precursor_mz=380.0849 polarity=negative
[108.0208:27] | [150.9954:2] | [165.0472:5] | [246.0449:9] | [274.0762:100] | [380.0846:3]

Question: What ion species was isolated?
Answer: [M-H]-
Question: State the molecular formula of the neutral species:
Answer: C17H20ClN3O3S
Question: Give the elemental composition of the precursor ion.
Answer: C17H19ClN3O3S-
Question: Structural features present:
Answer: amide, sulfone, benzene ring, pyrazole, aryl chloride
Question: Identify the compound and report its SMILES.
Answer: c1(NC(=O)C2(c3cccc(Cl)c3)CCC2)ccn(CCS(C)(=O)=O)n1
Question: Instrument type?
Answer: Bruker timsTOF Pro 2
Question: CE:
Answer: stepped 20/40/60 eV
Question: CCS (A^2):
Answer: 193.5
